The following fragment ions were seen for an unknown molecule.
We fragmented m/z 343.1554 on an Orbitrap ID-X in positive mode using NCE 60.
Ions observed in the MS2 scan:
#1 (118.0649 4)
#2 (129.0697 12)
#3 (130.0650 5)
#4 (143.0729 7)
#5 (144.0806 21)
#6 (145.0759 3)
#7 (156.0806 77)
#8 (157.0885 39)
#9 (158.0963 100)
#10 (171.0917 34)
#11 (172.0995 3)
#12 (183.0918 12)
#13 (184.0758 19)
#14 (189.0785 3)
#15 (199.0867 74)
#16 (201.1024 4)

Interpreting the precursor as [M+H]+ gives M = 343.1554 - 1.0073, i.e. 342.1481 Da.
28 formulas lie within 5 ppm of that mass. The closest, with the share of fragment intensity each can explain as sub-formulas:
C21H18N4O +0.2 ppm, 99%
C18H19FN4O2 -3.2 ppm, 100%
C19H23N2O2P -4.7 ppm, 100%
Tied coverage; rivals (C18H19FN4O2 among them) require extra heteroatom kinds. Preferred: C21H18N4O, +0.2 ppm, RDBE 15.
Breaking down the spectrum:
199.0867 C12H11N2O+, loss of C9H8N2
184.0758 C12H10NO+, loss of C9H9N3
183.0918 C12H11N2+, loss of C9H8N2O
171.0917 C11H11N2+, loss of C10H8N2O
158.0963 C11H12N+, loss of C10H7N3O
157.0885 C11H11N+, loss of C10H8N3O
156.0806 C11H10N+, loss of C10H9N3O
144.0806 C10H10N+, loss of C11H9N3O
143.0729 C10H9N+, loss of C11H10N3O
Fragments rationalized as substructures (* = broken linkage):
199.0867 *NC(=O)c1cc2cc(C)ccc2nc1C
184.0758 *C(=O)c1cc2cc(C)ccc2nc1C
158.0963 *c1cc2cc(C)ccc2nc1C
157.0885 *c1cc2cc(C)ccc2nc1C
Taken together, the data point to C(=NNC(=O)c1cc2cc(C)ccc2nc1C)c1c[nH]c2ccccc12 (C21H18N4O).
